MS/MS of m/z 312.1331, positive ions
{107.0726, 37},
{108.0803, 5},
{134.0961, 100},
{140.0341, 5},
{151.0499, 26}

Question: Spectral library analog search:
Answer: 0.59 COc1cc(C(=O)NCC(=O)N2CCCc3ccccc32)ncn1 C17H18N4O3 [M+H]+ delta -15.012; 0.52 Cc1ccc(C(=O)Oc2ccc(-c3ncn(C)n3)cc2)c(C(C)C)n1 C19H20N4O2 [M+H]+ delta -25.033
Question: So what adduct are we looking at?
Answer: [M+H]+
Question: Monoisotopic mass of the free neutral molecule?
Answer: 311.1270
Question: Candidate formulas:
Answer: C12H17F4N3O2 (+0.4 ppm), C11H18N7O2P (-0.4 ppm), C17H17N3O3 (-3.8 ppm); 20 CHNOPSFCl formulas within 5 ppm
Question: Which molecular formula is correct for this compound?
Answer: C17H17N3O3
Question: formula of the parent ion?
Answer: C17H18N3O3+
Question: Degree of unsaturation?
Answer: 11
Question: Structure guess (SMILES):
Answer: Cc1cccc(NC2CCN(c3cccc([N+](=O)[O-])c3)C2=O)c1
Question: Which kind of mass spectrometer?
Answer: Orbitrap ID-X
Question: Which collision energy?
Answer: 30% (normalized)
